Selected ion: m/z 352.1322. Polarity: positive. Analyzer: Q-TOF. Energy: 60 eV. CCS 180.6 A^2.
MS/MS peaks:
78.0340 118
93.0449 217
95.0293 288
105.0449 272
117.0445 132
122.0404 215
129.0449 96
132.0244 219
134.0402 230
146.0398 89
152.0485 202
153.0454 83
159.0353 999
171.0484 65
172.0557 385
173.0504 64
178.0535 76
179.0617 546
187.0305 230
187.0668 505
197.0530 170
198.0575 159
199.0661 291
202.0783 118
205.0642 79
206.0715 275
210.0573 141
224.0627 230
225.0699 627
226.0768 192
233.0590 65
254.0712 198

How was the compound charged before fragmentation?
[M+H]+
Monoisotopic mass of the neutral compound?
351.1244
Which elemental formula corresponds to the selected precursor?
C17H15FN7O+
Peak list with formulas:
224.0627 C13H7FN3+; 206.0715 C13H8N3+; 202.0783 C11H9FN3+; 187.0305 C10H4FN2O+; 159.0353 C9H4FN2+; 146.0398 C9H5FN+; 117.0445 C7H5N2+; 95.0293 C6H4F+
Formula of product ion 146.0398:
C9H5FN+
Which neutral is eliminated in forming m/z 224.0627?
C4H8N4O
What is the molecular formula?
C17H14FN7O
Degrees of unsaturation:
14
Which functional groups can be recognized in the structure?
amide; benzene ring; pyrazole; aryl fluoride
In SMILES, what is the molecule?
O=C(NCc1c[nH]nn1)c1cnn(-c2ccccc2F)c1-n1cccc1
